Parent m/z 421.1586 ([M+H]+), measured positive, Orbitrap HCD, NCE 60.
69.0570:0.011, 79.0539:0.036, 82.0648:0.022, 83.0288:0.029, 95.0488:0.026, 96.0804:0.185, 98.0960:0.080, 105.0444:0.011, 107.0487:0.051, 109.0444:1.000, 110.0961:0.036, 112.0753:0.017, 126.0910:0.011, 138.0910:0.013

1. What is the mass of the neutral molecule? 420.1519
2. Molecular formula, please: C21H25FN2O4S
3. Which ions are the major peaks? 109.0444 C7H6F+, 107.0487 C7H7O+, 98.0960 C6H12N+, 96.0804 C6H10N+, 79.0539 C6H7+
4. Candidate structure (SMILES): O=C(COc1ccccc1)N1CCC(CNS(=O)(=O)Cc2cccc(F)c2)CC1
